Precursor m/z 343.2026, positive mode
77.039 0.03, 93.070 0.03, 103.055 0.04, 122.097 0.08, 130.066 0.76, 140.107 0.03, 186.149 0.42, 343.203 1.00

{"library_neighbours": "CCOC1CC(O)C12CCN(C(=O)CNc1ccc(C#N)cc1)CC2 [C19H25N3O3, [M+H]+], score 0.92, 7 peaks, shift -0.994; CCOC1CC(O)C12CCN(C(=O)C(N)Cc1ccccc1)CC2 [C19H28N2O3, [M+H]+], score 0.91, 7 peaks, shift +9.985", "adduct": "[M+H]+", "neutral_mass": "342.1943", "formula": "C20H26N2O3", "precursor_ion": "C20H27N2O3+", "diagnostic_ions": "130.066 = indolylmethyl (quinolinium); 77.039 = phenyl", "smiles": "OC1CC(OCC)C12CCN(C(=O)Cc1c[nH]c3ccccc13)CC2", "name": "1-{1-ethoxy-3-hydroxy-7-azaspiro[3.5]nonan-7-yl}-2-(1H-indol-3-yl)ethan-1-one", "instrument": "Bruker timsTOF Pro 2", "collision_energy": "stepped 20/40/60 eV", "ccs": "186.1"}
